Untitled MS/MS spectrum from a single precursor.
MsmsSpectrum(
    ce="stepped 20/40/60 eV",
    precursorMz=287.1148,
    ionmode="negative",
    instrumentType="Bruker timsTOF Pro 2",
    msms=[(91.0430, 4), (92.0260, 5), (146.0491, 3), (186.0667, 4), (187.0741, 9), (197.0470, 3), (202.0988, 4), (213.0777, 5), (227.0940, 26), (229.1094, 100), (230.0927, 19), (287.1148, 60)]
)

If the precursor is [M-H]-, then M = 287.1148 + 1.0073 = 288.1221 Da.
Taking C14H16N4O3 from the 28 candidates at 10 ppm (-0.6 ppm error, RDBE 9).
Formulas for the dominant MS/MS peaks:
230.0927 C12H12N3O2-, loss of C2H3NO
229.1094 C12H13N4O-, loss of C2H2O2
227.0940 C12H11N4O-, loss of C2H4O2
213.0777 C11H9N4O-, loss of C3H6O2
92.0260 C4H2N3-, loss of C10H13NO3
Annotation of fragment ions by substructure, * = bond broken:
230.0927 *Oc1cccc(C(=O)N(C)c2cnn(C)c2)c1
Everything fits CN(C(=O)c1cccc(OCC(N)=O)c1)c1cnn(C)c1, a C14H16N4O3 molecule.
